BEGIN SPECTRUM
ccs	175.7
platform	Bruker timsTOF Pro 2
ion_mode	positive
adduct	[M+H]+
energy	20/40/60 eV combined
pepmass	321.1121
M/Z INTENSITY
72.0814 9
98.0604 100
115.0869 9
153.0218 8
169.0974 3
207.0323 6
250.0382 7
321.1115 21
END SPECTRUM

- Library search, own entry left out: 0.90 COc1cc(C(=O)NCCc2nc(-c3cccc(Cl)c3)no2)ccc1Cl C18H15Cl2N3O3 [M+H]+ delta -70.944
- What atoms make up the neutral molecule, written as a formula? C15H17ClN4O2
- Notes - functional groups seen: urea, benzene ring, pyrrolidine, aryl chloride
- Identify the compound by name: N-{2-[3-(3-chlorophenyl)-1,2,4-oxadiazol-5-yl]ethyl}pyrrolidine-1-carboxamide
- Structure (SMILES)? O=C(NCCc1nc(-c2cccc(Cl)c2)no1)N1CCCC1
